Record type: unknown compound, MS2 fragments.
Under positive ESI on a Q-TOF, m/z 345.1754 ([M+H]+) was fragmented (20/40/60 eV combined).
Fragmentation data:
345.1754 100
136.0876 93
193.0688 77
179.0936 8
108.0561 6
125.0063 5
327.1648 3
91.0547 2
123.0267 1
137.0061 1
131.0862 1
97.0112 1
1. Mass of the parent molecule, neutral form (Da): 344.1671
2. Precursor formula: C18H25N4OS+
3. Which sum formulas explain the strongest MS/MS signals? 193.0688 C11H13OS+; 179.0936 C8H11N4O+; 136.0876 C7H10N3+
4. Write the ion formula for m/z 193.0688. C11H13OS+
5. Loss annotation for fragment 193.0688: C7H12N4
6. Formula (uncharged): C18H24N4OS
7. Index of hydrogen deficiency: 9
8. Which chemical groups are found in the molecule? amide, thiophene
9. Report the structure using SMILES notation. O=C(NCCc1nnc2n1CCC2)c1cc2c(s1)CCCCCC2
